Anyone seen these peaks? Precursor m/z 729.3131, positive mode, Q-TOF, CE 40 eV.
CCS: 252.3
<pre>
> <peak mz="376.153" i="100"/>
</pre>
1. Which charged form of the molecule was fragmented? [2M+Na]+
2. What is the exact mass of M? 353.1627
3. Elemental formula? C21H23NO4
4. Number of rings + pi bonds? 11
